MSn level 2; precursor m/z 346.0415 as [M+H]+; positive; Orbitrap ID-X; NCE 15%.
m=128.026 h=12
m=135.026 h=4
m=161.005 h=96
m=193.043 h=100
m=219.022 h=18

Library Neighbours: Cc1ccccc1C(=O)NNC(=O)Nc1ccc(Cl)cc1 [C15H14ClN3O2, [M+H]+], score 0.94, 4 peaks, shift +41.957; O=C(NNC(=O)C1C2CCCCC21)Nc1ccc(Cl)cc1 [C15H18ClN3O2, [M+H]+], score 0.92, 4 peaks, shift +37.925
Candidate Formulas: C16H12ClN3O2S (+1.0 ppm), C12H11NO11 (+2.9 ppm), C10H13F2NO8S (+3.6 ppm); 60 CHNOPSFCl formulas within 5 ppm
Formula: C16H12ClN3O2S
Precursor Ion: C16H13ClN3O2S+
Fragments: 219.022 C10H7N2O2S+; 193.043 C9H9N2OS+; 161.005 C9H5OS+; 135.026 C8H7S+; 128.026 C6H7ClN+
Groups: amide, urea, benzene ring, thiophene, aryl chloride
Smiles: O=C(NNC(=O)c1csc2ccccc12)Nc1cccc(Cl)c1
